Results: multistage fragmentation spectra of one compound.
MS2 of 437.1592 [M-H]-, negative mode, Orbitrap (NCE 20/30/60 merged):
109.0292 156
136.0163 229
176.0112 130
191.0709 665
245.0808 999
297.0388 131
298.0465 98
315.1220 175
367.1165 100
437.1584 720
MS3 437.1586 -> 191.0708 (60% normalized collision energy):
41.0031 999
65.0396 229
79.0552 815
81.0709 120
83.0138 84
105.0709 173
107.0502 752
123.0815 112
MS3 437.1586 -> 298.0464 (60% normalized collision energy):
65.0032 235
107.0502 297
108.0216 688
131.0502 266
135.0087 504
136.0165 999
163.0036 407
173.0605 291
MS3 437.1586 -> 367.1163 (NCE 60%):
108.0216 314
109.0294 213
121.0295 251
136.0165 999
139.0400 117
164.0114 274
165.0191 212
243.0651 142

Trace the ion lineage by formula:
C25H25O7- -(C9H15O)-> C16H10O6-
C25H25O7- -(C4H6O)-> C21H19O6-
Formula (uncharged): C25H26O7. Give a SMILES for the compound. C=C(C)C(O)Cc1c(O)cc(O)c2c(=O)c(CC=C(C)C)c(-c3ccc(O)cc3O)oc12.
